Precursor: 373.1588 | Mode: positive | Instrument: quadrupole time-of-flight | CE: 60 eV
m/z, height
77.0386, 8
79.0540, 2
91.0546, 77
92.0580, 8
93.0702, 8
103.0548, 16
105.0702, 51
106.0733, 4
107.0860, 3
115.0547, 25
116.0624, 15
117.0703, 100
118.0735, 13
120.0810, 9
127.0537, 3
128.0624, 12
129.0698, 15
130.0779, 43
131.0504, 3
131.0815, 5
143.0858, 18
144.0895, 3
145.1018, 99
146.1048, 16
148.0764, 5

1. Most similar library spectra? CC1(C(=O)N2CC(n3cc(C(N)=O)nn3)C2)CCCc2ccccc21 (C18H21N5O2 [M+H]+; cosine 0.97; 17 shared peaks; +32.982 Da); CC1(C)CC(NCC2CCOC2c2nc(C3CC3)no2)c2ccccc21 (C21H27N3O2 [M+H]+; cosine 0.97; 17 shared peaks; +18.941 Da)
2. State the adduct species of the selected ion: [M+H]+
3. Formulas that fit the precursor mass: C12H26ClFN6O2S (+1.3 ppm), C20H24N2O3S (+2.0 ppm), C13H24F3N4O3P (-6.1 ppm), C13H25FN2O9 (-7.8 ppm); 95 CHNOPSFCl formulas within 10 ppm
4. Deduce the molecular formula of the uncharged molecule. C20H24N2O3S
5. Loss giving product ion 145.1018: C9H12N2O3S
6. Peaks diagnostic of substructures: 91.0546 = benzyl/tropylium
7. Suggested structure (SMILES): Cc1cc(S(N)(=O)=O)cc(C(=O)NC2CC(C)(C)c3ccccc32)c1C
